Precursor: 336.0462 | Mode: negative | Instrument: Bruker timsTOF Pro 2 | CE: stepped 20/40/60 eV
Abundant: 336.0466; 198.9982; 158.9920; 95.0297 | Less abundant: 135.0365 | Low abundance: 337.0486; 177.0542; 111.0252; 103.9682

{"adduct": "[M-H]-", "formula": "C14H12FN3O4S", "smiles": "Cc1cc(-c2nnc(NS(=O)(=O)c3ccc(F)cc3)o2)c(C)o1"}
